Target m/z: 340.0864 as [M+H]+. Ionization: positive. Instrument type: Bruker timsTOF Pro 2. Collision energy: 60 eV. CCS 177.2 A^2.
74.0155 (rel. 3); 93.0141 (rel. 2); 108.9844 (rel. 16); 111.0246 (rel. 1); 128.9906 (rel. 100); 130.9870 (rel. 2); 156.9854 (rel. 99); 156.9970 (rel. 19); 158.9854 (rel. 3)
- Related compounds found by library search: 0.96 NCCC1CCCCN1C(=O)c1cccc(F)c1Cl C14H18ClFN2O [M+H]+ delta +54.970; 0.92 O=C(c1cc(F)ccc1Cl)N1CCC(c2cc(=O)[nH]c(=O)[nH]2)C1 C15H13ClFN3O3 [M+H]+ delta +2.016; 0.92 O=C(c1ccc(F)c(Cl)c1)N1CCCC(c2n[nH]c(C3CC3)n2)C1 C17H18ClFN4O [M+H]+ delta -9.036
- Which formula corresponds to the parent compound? C15H15ClFN3O3
- Structure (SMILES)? O=C(NCc1nnc(C2CCCOC2)o1)c1ccc(F)cc1Cl
